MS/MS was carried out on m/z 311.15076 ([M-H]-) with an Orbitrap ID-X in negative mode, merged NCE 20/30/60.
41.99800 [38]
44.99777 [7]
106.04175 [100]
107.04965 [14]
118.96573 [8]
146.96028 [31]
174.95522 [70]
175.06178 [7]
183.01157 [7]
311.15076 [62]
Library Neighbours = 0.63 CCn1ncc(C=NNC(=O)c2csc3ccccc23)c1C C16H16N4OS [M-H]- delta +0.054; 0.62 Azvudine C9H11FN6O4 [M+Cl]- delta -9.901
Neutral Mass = 312.1586
Formula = C17H20N4O2
Fragments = 175.06178 C8H7N4O-; 107.04965 C7H7O-; 106.04175 C5H4N3-; 41.99800 CNO-
Diagnostic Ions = 41.99800 = cyanate
Smiles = n1ccnc(N2CC(NC(=O)Cc3ccc(OCC)cc3)C2)c1
